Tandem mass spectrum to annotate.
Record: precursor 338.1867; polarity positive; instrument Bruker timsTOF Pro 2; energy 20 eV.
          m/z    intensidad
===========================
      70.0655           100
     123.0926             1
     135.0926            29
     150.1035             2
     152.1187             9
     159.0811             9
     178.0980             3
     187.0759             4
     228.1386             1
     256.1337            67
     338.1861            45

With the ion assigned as [M+H-H2O]+, the free molecule has mass 338.1867 + 17.0033 = 355.1900.
formula_candidates=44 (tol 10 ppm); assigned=C20H25N3O3; error=+1.1 ppm; rdbe=10
Key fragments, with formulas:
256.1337 C16H18NO2+, loss of C4H6N2
159.0811 C11H11O+, loss of C9H13N3O
135.0926 C8H11N2+, loss of C12H13NO2
70.0655 C4H8N+, loss of C16H16N2O2
This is N-[2,2-dimethyl-3-(morpholin-4-yl)cyclobutyl]-3-(1,3-oxazol-5-yl)benzamide (C20H25N3O3): C1CN(C2CC(NC(=O)c3cccc(-c4cnco4)c3)C2(C)C)CCO1
